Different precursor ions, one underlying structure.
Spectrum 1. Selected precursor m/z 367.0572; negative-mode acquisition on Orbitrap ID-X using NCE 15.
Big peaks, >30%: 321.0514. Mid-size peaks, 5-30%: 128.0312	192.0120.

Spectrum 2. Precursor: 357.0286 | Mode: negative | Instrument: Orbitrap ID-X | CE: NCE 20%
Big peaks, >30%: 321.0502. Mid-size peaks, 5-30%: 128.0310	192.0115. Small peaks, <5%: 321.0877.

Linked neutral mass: 322.0590 from 367.0572 as [M+HCOO]-; 322.0592 from 357.0286 as [M+Cl]-
Formula: C15H12F2N2O2S
Fragments: from the [M+Cl]- precursor, 321.0502 C15H11F2N2O2S-
Smiles: Fc1cc(F)cc(NC(=S)NCc2ccc3c(c2)OCO3)c1
